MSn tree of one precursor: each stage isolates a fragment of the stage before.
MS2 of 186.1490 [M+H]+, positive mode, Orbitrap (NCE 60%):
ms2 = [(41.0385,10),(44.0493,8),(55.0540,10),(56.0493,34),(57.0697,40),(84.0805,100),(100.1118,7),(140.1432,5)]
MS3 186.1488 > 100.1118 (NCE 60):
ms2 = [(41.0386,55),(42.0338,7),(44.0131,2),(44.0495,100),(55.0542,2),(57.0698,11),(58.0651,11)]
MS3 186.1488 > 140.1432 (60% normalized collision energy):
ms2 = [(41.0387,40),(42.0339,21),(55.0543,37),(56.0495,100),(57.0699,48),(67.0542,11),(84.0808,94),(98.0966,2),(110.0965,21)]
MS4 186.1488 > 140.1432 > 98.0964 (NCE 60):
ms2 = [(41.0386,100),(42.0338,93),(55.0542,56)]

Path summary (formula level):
C10H20NO2+ -(C4H6O2)-> C6H14N+
C10H20NO2+ -(CH2O2)-> C9H18N+ -(C3H6)-> C6H12N+
What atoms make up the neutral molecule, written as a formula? C10H19NO2. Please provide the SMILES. CC(C)CN1CCCC(C(=O)O)C1.
